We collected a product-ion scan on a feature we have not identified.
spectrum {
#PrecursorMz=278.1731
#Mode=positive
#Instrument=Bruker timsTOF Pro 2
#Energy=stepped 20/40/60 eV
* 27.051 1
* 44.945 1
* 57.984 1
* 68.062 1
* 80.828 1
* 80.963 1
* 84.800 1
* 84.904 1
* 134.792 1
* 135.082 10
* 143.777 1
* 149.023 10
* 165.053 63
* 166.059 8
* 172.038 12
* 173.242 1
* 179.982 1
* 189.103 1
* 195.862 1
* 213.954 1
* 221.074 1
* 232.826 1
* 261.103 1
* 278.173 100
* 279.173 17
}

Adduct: [M+Na]+
Neutral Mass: 255.1834
Precursor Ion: C14H25NNaO3+
Fragments: 165.053 C7H10NaO3+; 135.082 C9H11O+
Formula: C14H25NO3
Rdbe: 3
Groups: carboxylic acid, amide, piperidine
Smiles: CC1CCC(C)N(C(=O)CC(C)(C)CC(=O)O)C1
